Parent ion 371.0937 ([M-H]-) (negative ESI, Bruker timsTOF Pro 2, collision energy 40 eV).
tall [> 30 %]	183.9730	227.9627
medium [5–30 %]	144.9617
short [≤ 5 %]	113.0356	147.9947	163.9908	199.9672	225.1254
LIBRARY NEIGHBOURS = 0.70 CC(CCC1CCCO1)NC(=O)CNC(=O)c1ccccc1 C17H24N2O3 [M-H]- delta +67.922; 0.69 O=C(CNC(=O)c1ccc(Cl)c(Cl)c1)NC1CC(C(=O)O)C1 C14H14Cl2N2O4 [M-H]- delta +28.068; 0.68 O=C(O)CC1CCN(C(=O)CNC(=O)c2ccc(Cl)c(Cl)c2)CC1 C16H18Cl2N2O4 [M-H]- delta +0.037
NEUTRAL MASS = 372.1007
FORMULA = C17H22Cl2N2O3
SMILES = COC1CCC(N(C)C(=O)CNC(=O)c2ccc(Cl)c(Cl)c2)CC1
